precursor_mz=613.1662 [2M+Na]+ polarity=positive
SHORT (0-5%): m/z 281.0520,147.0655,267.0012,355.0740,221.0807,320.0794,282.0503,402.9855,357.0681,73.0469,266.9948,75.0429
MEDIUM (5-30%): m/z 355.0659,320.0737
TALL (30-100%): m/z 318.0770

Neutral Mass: 295.0878
Formula: C14H17NO4S
Fragments: 318.0770 C14H17NNaO4S+
Smiles: O=C(O)C1CC1C1CC1NS(=O)(=O)Cc1ccccc1
Instrument: Bruker timsTOF Pro 2
Collision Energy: 40 eV
Ccs: 231.3
